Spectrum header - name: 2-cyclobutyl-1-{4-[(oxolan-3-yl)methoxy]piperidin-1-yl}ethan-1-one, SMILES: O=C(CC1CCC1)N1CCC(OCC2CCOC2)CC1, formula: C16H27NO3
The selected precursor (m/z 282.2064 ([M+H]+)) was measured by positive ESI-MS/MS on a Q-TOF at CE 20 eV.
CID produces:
LARGE [>30%] at m/z 84.081 [C5H10N+]	180.139 [C11H18NO+]	282.207 [C16H28NO3+].
MEDIUM [5-30%] at m/z 186.149 [C10H20NO2+].
